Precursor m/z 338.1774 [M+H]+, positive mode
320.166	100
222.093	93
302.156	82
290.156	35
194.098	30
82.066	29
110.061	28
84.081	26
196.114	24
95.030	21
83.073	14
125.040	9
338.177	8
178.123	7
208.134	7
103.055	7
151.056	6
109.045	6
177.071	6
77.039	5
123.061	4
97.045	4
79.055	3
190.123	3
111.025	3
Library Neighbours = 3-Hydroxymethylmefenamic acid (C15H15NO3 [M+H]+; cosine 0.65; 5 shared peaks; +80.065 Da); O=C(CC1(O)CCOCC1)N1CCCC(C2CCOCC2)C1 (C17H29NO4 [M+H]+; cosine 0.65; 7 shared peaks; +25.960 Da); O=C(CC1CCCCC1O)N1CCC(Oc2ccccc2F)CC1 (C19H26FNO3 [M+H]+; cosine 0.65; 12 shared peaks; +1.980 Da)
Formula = C18H24FNO4
Neutral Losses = H2O (water) to 320.166; H4O2 (two waters) to 302.156
Rdbe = 7
Smiles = O=C(CC1(O)CCOCC1)N1CCCC1COc1ccc(F)cc1
Instrument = Bruker timsTOF Pro 2
Collision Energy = 20/40/60 eV combined
Ccs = 178.8
